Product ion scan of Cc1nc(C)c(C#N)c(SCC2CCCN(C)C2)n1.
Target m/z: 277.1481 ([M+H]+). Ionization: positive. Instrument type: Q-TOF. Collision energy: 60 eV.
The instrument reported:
Dominant [30-100%]	84.081; 96.081; 112.113; 82.066; 98.097; 91.029; 70.065; 97.089; 79.055
Intermediate [5-30%]	77.040; 110.096; 81.058; 134.071; 81.070; 80.050; 68.050
